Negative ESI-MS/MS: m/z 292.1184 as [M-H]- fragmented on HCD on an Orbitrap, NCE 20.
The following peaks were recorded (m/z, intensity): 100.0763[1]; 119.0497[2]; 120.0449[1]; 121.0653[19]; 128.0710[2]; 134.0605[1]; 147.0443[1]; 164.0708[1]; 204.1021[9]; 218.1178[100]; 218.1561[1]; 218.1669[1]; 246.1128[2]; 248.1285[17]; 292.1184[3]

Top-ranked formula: C15H19NO5. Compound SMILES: COc1cc(C)c(C(=O)NCC2CCCO2)cc1C(=O)O.
